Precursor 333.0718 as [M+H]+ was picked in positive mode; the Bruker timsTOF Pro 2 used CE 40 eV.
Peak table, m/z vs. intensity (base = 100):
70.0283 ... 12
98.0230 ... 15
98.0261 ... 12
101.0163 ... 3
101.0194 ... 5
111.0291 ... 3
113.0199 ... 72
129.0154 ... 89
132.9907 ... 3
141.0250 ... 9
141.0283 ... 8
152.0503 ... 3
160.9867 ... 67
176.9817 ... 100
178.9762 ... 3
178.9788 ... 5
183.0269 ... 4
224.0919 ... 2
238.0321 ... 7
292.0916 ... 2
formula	C13H14F2N2O4S
smiles	c1(F)cc(F)ccc1S(=O)(=O)NC1CC(=O)N(C(C)C)C1=O
